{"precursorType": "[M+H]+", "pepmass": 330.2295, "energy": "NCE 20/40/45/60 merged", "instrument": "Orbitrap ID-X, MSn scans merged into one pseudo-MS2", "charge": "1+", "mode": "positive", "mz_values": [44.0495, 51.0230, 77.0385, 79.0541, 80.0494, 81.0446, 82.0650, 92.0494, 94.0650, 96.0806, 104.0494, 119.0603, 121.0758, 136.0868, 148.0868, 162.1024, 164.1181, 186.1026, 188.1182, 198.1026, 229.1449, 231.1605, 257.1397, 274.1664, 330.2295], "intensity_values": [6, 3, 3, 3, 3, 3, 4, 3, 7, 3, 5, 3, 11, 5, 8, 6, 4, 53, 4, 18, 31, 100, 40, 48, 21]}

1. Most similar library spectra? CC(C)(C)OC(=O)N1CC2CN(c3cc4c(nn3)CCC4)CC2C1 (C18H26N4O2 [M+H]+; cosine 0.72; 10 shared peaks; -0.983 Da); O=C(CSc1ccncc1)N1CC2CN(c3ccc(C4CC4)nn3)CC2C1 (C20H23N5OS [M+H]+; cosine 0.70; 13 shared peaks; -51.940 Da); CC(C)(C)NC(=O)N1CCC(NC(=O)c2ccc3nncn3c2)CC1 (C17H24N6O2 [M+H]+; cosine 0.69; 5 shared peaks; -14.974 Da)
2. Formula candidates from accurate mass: C10H29ClFN9 (+1.1 ppm), C18H27N5O (+2.0 ppm), C18H35NS2 (+3.4 ppm), C17H32ClN3O (-3.5 ppm), C12H29F2N5O3 (-4.9 ppm); 7 CHNOPSFCl formulas within 5 ppm
3. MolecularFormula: C18H27N5O
4. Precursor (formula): C18H28N5O+
5. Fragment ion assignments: 274.1664 C14H20N5O+; 257.1397 C14H17N4O+; 231.1605 C13H19N4+; 229.1449 C13H17N4+; 198.1026 C12H12N3+; 186.1026 C11H12N3+; 148.0868 C8H10N3+; 121.0758 C7H9N2+
6. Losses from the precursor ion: C4H8 (butene) to 274.1664
7. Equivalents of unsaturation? 8
8. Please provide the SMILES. CC(C)(C)NC(=O)N1CC2CN(c3ccc(C4CC4)nn3)CC2C1
